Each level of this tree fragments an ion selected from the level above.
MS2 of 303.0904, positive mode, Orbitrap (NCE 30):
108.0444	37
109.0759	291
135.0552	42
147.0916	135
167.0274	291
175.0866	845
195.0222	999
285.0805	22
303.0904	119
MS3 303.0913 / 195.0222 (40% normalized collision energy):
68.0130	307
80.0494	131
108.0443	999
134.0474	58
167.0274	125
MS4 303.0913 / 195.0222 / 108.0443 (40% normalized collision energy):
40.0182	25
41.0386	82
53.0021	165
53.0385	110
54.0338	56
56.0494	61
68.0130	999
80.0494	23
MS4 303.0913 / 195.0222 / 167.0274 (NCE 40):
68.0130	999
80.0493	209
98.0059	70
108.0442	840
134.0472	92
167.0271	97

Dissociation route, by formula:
C14H15N4O2S+, minus C6H8N2 gives C8H7N2O2S+, minus CO gives C7H7N2OS+
Name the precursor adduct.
[M+H]+
Q: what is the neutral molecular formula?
C14H14N4O2S
Deduced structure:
c1cc(C)cc(NC(=O)CC2CSc3nccc(=O)n32)n1
